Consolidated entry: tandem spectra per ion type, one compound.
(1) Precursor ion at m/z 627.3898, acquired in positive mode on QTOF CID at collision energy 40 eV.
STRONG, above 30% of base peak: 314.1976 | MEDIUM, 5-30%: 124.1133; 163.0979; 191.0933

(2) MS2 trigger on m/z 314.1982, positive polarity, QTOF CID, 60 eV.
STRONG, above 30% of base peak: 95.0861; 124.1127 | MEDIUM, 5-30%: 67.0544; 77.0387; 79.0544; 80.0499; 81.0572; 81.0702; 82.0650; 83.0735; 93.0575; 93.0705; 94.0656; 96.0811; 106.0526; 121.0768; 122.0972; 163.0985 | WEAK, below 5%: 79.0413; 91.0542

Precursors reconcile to 313.1913 from 627.3898 as [2M+H]+; 313.1909 from 314.1982 as [M+H]+.
- Formula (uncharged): C17H23N5O
- What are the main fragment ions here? from the [M+H]+ precursor, 124.1127 C8H14N+; 122.0972 C8H12N+; 121.0768 C7H9N2+; 95.0861 C7H11+; 82.0650 C5H8N+
- Connectivity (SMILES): CN(C)c1ccc(-c2noc(C34CCCCC3NCC4)n2)nc1
